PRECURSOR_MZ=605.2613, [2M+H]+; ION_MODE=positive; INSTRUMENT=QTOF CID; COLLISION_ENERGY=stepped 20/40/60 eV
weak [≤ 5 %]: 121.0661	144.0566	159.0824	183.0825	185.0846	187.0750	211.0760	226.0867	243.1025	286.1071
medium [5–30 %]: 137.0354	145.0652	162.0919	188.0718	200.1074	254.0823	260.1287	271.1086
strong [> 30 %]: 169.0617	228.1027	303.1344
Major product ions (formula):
303.1344 C16H19N2O4+; 228.1027 C14H14NO2+; 169.0617 C7H9N2O3+
What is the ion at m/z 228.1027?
C14H14NO2+
Elemental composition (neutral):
C16H18N2O4
Unsaturation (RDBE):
9
Can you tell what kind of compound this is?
Benzenoids > Phenol ethers
2D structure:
COC(=O)C1=C(C)NC(=O)NC1C=Cc1ccccc1OC
Chemical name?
methyl 4-[2-(2-methoxyphenyl)ethenyl]-6-methyl-2-oxo-1,2,3,4-tetrahydropyrimidine-5-carboxylate
